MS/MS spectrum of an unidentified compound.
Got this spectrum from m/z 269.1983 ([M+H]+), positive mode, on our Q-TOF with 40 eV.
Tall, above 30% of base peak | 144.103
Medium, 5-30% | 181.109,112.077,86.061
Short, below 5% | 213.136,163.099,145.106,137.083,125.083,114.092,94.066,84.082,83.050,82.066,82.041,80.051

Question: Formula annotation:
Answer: C13H24N4O2
Question: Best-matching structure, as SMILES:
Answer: COC1CC(CO)N(Cc2ncnn2C(C)(C)C)C1
